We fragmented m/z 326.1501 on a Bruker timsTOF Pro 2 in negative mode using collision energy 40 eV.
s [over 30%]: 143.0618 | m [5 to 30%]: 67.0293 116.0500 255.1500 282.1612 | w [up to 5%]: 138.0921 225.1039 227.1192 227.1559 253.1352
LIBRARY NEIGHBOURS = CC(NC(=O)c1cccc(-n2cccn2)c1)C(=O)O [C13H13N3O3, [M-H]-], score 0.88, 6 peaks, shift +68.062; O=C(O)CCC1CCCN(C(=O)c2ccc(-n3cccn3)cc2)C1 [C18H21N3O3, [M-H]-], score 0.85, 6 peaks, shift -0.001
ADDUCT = [M-H]-
FORMULA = C18H21N3O3
SMILES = O=C(O)CCC1CCCCN1C(=O)c1cccc(-n2cccn2)c1
